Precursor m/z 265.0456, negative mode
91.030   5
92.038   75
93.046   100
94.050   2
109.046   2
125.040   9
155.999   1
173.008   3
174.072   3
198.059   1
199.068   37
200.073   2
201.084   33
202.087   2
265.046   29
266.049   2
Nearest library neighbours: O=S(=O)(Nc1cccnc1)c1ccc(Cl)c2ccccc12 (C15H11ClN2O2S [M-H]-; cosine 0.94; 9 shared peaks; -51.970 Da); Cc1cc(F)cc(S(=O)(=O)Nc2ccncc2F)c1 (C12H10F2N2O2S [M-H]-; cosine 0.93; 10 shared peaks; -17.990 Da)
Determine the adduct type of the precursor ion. [M-H]-
Formula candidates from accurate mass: C13H15O2PS (-0.6 ppm), C20H7F (-1.1 ppm), C12H11FN2O2S (+1.3 ppm), C13H12FO3P (+7.8 ppm), C12H8F2N2O3 (+9.7 ppm); 36 CHNOPSFCl formulas within 10 ppm
Composition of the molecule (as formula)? C12H11FN2O2S
Fragment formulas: 93.046 C5H5N2-, 92.038 C5H4N2-, 91.030 C5H3N2-
Functional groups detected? sulfonamide; benzene ring; pyridine; aryl fluoride
Structure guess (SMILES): Cc1cc(S(=O)(=O)Nc2ccncc2)ccc1F
Name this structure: 4-fluoro-3-methyl-N-(pyridin-4-yl)benzene-1-sulfonamide
Instrument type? Bruker timsTOF Pro 2
Collision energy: 40 eV
Collision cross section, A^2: 156.2
